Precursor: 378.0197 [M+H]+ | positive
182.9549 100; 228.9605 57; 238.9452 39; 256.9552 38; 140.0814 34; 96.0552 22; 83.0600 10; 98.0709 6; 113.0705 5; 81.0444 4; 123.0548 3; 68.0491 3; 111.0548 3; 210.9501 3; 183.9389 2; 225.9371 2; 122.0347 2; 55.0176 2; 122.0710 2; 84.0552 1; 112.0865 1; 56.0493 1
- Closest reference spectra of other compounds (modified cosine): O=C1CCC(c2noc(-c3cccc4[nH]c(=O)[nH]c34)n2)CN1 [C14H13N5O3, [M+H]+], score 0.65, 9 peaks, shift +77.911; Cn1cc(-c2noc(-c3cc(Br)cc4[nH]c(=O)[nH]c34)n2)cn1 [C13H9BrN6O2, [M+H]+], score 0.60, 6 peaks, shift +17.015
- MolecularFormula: C14H12BrN5O3
- Annotation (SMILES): O=C1CCC(c2noc(-c3cc(Br)cc4[nH]c(=O)[nH]c34)n2)CN1
- Instrument: Orbitrap ID-X
- Energy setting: 60% (normalized)
